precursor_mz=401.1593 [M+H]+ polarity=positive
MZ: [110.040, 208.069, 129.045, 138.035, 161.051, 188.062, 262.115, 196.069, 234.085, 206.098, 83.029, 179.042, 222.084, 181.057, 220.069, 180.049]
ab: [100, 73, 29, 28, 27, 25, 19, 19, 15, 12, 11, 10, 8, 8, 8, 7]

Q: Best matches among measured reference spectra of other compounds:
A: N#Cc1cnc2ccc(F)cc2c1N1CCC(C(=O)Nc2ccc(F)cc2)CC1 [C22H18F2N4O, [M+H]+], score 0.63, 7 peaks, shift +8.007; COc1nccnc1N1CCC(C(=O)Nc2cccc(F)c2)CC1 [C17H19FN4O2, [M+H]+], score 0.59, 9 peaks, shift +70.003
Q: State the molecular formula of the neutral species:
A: C21H19F3N4O
Q: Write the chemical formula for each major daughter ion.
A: 262.115 C14H14F2N3+; 208.069 C10H8F2N3+; 206.098 C12H13FNO+; 188.062 C10H7FN3+; 161.051 C9H6FN2+; 138.035 C7H5FNO+; 129.045 C8H5N2+; 110.040 C6H5FN+
Q: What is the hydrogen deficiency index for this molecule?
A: 13
Q: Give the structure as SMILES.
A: O=C(Nc1ccc(F)cc1)C1CCN(c2nc(C(F)F)nc3ccccc23)CC1
Q: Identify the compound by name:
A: 1-[2-(difluoromethyl)quinazolin-4-yl]-N-(4-fluorophenyl)piperidine-4-carboxamide
Q: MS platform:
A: Bruker timsTOF Pro 2
Q: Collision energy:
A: 60 eV
Q: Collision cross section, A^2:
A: 190.3
